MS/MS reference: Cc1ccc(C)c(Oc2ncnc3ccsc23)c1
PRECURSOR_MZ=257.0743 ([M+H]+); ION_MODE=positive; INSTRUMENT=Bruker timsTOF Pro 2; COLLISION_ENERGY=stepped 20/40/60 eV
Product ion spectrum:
        mass       Int. %
-------------------------
     70.9953            8
     77.0388           17
     79.0545            9
     98.0062           17
    103.0547            7
    105.0702           12
    117.0576            8
    126.0012           51
    132.0811            5
    153.0120            5
    257.0750          100
